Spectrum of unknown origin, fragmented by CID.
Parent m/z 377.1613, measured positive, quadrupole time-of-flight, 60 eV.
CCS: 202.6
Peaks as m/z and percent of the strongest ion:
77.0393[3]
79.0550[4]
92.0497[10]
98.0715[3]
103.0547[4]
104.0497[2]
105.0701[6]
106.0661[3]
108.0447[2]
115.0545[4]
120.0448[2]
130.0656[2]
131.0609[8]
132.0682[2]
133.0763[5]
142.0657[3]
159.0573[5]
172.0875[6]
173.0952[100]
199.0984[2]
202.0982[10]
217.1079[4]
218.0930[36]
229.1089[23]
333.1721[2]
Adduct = [M+H]+
Neutral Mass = 376.1535
Precursor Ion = C21H21N4O3+
Fragments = 229.1089 C12H13N4O+, 202.0982 C11H12N3O+, 92.0497 C6H6N+
Formula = C21H20N4O3
Rdbe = 14
Groups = carboxylic acid; amide; benzene ring
Smiles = Cc1nc(C)n(-c2ccc(C(=O)N3Cc4ccccc4CC3C(=O)O)cc2)n1
